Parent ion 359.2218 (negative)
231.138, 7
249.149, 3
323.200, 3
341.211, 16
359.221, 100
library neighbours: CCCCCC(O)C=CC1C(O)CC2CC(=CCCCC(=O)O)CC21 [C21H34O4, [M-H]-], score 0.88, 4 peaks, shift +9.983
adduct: [M-H]-
formula: C22H32O4
rdbe: 7
class: Fatty Acyls / Eicosanoids
groups: carboxylic acid; alcohol; alkyne
smiles: CC#CCC(C)C(O)C=CC1C(O)CC2CC(=CCCCC(=O)O)CC21
name: Iloprost
instrument: Orbitrap ID-X
collision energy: NCE 20
